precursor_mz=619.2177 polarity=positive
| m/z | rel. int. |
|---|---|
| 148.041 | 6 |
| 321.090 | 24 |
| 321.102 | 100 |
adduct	[2M+Na]+
formula	C14H16F2N2O3
fragments	321.102 C14H16F2N2NaO3+
smiles	O=C(CN1CCCC1=O)Nc1cccc(OCC(F)F)c1
instrument	Bruker timsTOF Pro 2
collision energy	60 eV
ccs	228.9
